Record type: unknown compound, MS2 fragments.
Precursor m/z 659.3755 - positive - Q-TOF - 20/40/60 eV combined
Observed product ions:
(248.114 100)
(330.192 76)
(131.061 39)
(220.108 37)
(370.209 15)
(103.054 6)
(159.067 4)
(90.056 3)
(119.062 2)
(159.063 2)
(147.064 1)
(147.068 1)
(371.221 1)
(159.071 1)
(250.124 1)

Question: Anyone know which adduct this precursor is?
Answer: [2M+H]+
Question: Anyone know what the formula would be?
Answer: C17H23N5O2
Question: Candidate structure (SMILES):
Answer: CC(OC1CCCCC1)C(=O)NCc1ccc(-c2nnn[nH]2)cc1
